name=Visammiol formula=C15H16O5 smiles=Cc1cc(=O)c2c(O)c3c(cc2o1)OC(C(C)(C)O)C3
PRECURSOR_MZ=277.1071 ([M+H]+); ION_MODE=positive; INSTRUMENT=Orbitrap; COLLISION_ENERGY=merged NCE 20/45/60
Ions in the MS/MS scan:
137.023(2);141.018(3);151.039(2);165.019(5);177.055(6) (C10H9O3+);189.055(3) (C11H9O3+);205.050(61) (C11H9O4+);217.050(8) (C12H9O4+);229.050(2) (C13H9O4+);241.086(2) (C15H13O3+);244.073(3) (C14H12O4+);259.097(8) (C15H15O4+);277.108(100) (C15H17O5+)
